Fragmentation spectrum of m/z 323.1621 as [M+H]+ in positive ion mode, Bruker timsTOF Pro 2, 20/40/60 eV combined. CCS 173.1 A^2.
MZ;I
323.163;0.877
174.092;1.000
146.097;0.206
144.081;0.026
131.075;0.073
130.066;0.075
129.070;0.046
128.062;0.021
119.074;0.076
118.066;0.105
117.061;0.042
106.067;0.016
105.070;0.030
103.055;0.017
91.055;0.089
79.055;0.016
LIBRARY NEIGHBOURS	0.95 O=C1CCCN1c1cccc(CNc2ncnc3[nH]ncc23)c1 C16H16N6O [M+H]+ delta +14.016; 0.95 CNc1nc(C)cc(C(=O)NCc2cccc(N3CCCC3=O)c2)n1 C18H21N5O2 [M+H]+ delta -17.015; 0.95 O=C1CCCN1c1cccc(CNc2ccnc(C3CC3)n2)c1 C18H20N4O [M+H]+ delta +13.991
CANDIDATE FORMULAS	C17H18N6O (+1.9 ppm), C12H18F4N6 (+5.9 ppm), C14H24F2N2O2S (+6.7 ppm), C19H27ClS (+8.1 ppm), C11H23ClN6O3 (+8.7 ppm); 39 CHNOPSFCl formulas within 10 ppm
FORMULA	C17H18N6O
SMILES	Cn1ncc2c(NCc3cccc(N4CCCC4=O)c3)ncnc21
